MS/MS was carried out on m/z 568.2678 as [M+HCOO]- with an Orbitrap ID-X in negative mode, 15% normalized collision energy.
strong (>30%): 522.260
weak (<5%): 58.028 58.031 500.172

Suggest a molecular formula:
C30H33N7O2
Determine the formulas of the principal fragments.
522.260 C30H32N7O2-
SMILES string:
C=CC(=O)N1CCCC(n2nc(-c3cccc(C(=O)Nc4ccc(C(C)C)c(C)c4)c3)c3c(N)ncnc32)C1
Can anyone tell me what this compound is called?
Discontinued See A191400
